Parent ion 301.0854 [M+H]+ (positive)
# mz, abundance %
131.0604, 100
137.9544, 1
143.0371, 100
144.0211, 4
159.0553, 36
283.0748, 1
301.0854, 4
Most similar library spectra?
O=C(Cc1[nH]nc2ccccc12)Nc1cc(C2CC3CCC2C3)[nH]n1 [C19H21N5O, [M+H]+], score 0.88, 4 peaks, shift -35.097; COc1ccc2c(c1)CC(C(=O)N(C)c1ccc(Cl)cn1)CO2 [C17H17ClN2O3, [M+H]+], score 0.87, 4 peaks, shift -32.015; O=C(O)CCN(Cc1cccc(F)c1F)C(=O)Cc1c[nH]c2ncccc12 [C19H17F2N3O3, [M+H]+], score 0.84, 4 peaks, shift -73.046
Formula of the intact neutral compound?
C15H13ClN4O
Major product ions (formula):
159.0553 C9H7N2O+, 143.0371 C6H8ClN2+, 131.0604 C8H7N2+
Which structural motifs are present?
amide, pyridine, aryl chloride
Give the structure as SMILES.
O=C(Cc1c[nH]c2ncccc12)NCc1cc(Cl)ccn1
MS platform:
Orbitrap ID-X
Collision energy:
NCE 30
